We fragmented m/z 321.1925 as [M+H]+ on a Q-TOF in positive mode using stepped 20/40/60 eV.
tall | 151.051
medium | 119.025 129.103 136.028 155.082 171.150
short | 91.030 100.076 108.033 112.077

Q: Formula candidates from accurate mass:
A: C16H24N4O3 (+1.2 ppm), C11H25ClN8O (+3.9 ppm), C11H24F4N4O2 (+5.3 ppm), C16H27ClF2N2 (+6.7 ppm); 19 CHNOPSFCl formulas within 10 ppm
Q: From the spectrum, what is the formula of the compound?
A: C16H24N4O3
Q: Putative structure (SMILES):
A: COc1cc(NC(=O)N2CC(N3CCOCC3)CC2C)ccn1
Q: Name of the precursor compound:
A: N-(2-methoxypyridin-4-yl)-2-methyl-4-(morpholin-4-yl)pyrrolidine-1-carboxamide
